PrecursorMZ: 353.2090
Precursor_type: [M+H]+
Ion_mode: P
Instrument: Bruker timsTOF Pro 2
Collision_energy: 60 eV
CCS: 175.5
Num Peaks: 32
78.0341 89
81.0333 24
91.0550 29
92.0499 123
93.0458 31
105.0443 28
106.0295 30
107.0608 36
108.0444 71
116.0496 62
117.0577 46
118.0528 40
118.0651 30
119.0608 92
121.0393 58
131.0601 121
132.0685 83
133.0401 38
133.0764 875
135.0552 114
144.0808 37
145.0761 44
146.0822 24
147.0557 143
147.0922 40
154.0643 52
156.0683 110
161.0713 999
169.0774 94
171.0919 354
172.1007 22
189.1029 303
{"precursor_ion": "C19H25N6O+", "formula": "C19H24N6O", "rdbe": "11", "groups": "amide; aniline nitrogen; pyridine; piperidine; piperazine", "smiles": "O=C(c1cccnc1N1CCCCC1)N1CCN(c2cccnn2)CC1"}
